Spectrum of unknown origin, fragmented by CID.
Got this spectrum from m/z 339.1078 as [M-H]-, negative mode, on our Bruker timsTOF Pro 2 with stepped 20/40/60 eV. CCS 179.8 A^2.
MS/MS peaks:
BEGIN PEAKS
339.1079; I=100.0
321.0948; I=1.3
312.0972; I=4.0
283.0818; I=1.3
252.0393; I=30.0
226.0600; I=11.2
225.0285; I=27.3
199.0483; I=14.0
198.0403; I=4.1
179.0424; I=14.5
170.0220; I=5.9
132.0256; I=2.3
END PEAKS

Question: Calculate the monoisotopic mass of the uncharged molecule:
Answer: 340.1147
Question: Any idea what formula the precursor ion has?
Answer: C15H14F3N4O2-
Question: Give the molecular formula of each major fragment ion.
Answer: 312.0972 C14H13F3N3O2-, 252.0393 C11H5F3N3O-, 226.0600 C10H7F3N3-
Question: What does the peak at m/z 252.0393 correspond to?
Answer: C11H5F3N3O-
Question: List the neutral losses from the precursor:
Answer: CHN (hydrogen cyanide) to 312.0972
Question: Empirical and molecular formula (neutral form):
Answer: C15H15F3N4O2
Question: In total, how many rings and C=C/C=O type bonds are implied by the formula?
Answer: 9
Question: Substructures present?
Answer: alcohol, urea, benzene ring, pyrrolidine, pyrazole, trifluoromethyl
Question: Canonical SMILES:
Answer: O=C(Nc1cnn(-c2ccc(C(F)(F)F)cc2)c1)N1CCC(O)C1
